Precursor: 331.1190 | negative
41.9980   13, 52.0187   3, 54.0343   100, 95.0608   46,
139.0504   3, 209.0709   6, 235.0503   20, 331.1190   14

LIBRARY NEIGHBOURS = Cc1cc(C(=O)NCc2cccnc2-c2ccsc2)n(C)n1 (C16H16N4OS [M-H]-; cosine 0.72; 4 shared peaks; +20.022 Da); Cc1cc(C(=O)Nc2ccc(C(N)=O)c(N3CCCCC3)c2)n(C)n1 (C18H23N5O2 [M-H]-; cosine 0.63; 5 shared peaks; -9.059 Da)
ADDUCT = [M-H]-
FORMULA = C19H16N4O2
DIAGNOSTIC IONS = 41.9980 = cyanate
SMILES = N(C(=O)c1cc(C)nn1C)c1cccc(-c2nc3ccccc3o2)c1
INSTRUMENT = Orbitrap ID-X
COLLISION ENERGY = NCE 45%
